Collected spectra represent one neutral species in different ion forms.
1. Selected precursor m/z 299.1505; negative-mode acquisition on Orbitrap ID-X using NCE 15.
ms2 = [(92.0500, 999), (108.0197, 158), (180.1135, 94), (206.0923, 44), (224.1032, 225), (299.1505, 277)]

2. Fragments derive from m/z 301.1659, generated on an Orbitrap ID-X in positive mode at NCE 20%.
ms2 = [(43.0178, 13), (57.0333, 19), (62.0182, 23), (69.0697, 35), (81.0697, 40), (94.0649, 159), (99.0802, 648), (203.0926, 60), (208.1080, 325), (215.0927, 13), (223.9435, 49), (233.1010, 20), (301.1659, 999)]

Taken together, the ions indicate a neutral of 300.1578 from 299.1505 as [M-H]-, 300.1586 from 301.1659 as [M+H]+.
{"formula": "C16H20N4O2", "fragments": "from the [M-H]- precursor, 206.0923 C10H12N3O2-; 180.1135 C9H14N3O-; 108.0197 C4H2N3O-; 92.0500 C6H6N-", "smiles": "O=C(Nc1ccccc1)Nc1cnn(CC2CCOCC2)c1"}
